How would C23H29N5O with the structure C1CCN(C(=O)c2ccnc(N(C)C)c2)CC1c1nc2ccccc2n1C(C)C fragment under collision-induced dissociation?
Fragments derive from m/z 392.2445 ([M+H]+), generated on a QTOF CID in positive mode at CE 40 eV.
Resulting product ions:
84.0804 3
94.0651 15
121.0765 41
149.0714 75
159.0927 2
166.0990 4
173.1068 2
185.1079 64
200.1180 2
227.1543 2
232.1456 2
350.1977 100
392.2438 30
Ion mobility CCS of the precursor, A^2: 201.2
